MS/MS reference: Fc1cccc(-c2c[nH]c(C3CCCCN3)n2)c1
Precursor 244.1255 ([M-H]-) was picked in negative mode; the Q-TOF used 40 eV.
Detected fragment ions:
>30% at m/z 244.1253 [C14H15FN3-] 187.0671 [C11H8FN2-] 161.0525 [C9H6FN2-] 134.0407.
5-30% at m/z 200.0762 [C12H9FN2-] 186.0480 [C10H5FN3-] 174.0617 [C10H7FN2-] 114.0337.
CCS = 171.6
